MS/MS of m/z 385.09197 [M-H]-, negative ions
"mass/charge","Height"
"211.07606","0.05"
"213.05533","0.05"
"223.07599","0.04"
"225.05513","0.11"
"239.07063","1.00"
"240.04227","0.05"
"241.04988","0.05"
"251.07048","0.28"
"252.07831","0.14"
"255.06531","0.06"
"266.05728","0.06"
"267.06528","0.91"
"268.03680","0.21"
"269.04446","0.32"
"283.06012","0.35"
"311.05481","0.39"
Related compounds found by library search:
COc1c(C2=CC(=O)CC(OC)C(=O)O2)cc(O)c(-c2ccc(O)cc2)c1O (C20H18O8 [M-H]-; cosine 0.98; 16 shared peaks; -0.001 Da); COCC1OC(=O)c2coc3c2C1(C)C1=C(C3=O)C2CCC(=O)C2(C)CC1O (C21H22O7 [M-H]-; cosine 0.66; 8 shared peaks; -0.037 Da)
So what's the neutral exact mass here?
386.1002
Candidate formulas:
C12H19F5O8 (-2.0 ppm), C20H18O8 (-2.4 ppm), C10H22ClF3N4O4S (-2.6 ppm), C11H12F2N10O4 (-4.8 ppm); 89 CHNOPSFCl formulas within 5 ppm
Formula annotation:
C20H18O8
Assign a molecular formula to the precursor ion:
C20H17O8-
Give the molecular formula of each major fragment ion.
311.05481 C17H11O6-, 283.06012 C16H11O5-, 269.04446 C15H9O5-, 267.06528 C16H11O4-, 239.07063 C15H11O3-
Chemical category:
Benzene and substituted derivatives / Biphenyls and derivatives
Name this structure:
Terphenolide
Structural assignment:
COc1cc(-c2ccc(O)cc2)c(OC)c(O)c1C1=CC(=O)OC1CC(=O)O
MS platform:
Orbitrap ID-X
Energy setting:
NCE 60
